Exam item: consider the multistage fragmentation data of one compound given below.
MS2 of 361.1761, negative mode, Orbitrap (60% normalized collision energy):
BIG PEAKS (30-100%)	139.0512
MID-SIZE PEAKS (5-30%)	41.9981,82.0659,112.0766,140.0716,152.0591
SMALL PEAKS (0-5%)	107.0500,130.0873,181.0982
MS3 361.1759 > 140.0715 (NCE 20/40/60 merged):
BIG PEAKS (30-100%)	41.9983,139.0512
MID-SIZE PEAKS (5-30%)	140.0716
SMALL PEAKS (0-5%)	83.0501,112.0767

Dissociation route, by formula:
C19H25N2O5- -(C12H15NO3)-> C7H10NO2-
Adduct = [M-H]-
Formula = C19H26N2O5
Name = Prolylleucine
Smiles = CC(C)CC(NC(=O)C1CCCN1C(=O)OCc1ccccc1)C(=O)O
